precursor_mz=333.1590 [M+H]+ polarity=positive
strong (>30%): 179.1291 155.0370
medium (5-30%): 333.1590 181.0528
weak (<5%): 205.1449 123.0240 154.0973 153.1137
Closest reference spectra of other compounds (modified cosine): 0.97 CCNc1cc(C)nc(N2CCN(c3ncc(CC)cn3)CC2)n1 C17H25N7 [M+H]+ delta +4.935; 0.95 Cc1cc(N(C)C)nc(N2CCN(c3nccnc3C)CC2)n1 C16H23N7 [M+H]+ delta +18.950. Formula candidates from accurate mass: C16H21ClN6 (+0.3 ppm), C11H18F2N8O2 (-1.1 ppm), C10H22F2N4O6 (+3.0 ppm), C8H19F3N8O3 (-4.5 ppm); 24 CHNOPSFCl formulas within 5 ppm. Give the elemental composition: C16H21ClN6. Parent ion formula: C16H22ClN6+. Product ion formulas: 205.1449 C11H17N4+, 181.0528 C9H10ClN2+, 179.1291 C9H15N4+, 155.0370 C7H8ClN2+. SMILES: Cc1cc(N(C)C)nc(N2CCN(c3ccc(Cl)cn3)CC2)n1. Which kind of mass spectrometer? Orbitrap ID-X. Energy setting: 45% (normalized).
